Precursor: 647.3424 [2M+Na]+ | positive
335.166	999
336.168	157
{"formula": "C15H22F2N4O", "instrument": "Bruker timsTOF Pro 2", "collision_energy": "20 eV", "ccs": "229.9"}
